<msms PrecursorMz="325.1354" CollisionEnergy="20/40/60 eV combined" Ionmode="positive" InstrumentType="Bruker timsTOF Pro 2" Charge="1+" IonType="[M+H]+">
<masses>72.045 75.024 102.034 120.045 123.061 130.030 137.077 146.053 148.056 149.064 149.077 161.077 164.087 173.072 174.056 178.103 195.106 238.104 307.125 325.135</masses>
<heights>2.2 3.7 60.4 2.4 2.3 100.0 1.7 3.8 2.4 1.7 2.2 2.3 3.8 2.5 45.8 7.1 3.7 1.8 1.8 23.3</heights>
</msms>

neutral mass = 324.1274
formula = C19H17FN2O2
fragments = 195.106 C11H14FNO+, 178.103 C11H13FN+, 174.056 C10H8NO2+, 164.087 C10H11FN+, 146.053 C10H7F+
name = 3-[2-(4-fluoro-3-methylphenyl)morpholine-4-carbonyl]benzonitrile
smiles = C(#N)c1cccc(C(=O)N2CCOC(c3ccc(F)c(C)c3)C2)c1
